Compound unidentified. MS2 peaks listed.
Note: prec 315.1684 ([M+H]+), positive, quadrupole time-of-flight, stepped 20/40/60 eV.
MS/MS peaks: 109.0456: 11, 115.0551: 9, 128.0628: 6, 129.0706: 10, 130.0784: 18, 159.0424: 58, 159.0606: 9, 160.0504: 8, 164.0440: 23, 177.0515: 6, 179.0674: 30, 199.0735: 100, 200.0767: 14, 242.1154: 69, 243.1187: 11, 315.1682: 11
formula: C16H21F3N2O
smiles: CN(C)C(=O)C(C)NC(c1cccc(C(F)(F)F)c1)C1CC1
name: 2-({cyclopropyl[3-(trifluoromethyl)phenyl]methyl}amino)-N,N-dimethylpropanamide
